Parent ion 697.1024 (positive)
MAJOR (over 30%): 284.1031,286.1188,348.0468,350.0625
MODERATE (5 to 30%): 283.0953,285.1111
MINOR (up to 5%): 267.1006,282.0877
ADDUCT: [M+H]+
FORMULA: C30H28N6O6S4
CLASS: Indoles and derivatives
GROUPS: lactam; alcohol; aniline nitrogen; benzene ring; piperazine; pyrrolidine
SMILES: CN1C(=O)C23CC4(C56CC78SSC(CO)(C(=O)N7C5Nc5ccccc56)N(C)C8=O)c5ccccc5NC4N2C(=O)C1(CO)SS3
NAME: Chaetocin
REPORTED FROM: Chaetomium virescens, Chaetomium minutum
INSTRUMENT: Orbitrap ID-X
COLLISION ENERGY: NCE 15
